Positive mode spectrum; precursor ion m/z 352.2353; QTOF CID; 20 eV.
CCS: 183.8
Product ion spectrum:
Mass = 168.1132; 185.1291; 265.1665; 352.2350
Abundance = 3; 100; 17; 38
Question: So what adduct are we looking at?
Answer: [M+H]+
Question: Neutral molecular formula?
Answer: C17H29N5O3
Question: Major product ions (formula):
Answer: 265.1665 C13H21N4O2+, 185.1291 C9H17N2O2+, 168.1132 C8H14N3O+
Question: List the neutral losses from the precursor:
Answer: C4H9NO (morpholine) to 265.1665
Question: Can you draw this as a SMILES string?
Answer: C1CN(C(C)C(C)NC(=O)N2CCC(c3nc(C)no3)CC2)CCO1
